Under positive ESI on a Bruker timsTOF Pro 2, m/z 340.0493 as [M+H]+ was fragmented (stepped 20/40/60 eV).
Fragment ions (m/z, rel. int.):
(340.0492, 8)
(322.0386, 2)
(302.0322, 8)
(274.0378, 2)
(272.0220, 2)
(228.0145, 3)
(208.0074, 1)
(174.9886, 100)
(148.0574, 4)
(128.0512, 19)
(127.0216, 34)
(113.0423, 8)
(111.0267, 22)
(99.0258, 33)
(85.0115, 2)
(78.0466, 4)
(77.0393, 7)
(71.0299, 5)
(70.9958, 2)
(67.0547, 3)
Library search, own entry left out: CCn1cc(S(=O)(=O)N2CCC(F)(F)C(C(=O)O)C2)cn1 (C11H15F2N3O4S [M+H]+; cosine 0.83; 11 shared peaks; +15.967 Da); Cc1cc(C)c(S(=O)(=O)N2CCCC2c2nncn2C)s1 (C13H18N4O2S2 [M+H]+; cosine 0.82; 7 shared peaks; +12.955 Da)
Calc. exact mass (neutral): 339.0411
Formula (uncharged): C12H15F2NO4S2
Give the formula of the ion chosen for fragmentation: C12H16F2NO4S2+
Fragment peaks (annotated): 174.9886 C6H7O2S2+; 128.0512 C6H7FNO+; 111.0267 C6H7S+
What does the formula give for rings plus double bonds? 5
Compound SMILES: Cc1cc(C)c(S(=O)(=O)N2CCC(F)(F)C(C(=O)O)C2)s1
